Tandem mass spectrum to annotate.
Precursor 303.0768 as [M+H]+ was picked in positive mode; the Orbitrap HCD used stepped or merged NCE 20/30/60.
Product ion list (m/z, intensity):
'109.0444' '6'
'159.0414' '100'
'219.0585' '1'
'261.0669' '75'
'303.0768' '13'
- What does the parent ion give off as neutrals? C2H2O (ketene) to 261.0669
- Suggest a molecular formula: C13H13F3N2OS
- Give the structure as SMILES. CC(=O)N1CCN=C1SCc1cccc(C(F)(F)F)c1
